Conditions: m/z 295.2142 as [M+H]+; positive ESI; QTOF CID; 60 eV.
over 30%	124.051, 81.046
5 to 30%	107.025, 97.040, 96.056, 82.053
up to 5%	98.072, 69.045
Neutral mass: 294.2056. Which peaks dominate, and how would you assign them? 124.051 C5H6N3O+, 107.025 C5H3N2O+, 98.072 C4H8N3+, 97.040 C4H5N2O+, 96.056 C4H6N3+, 82.053 C4H6N2+, 81.046 C4H5N2+, 69.045 C3H5N2+. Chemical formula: C15H26N4O2. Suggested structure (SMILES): Cc1c(NC(=O)NC2(C)CCOC2)cnn1CCC(C)C.
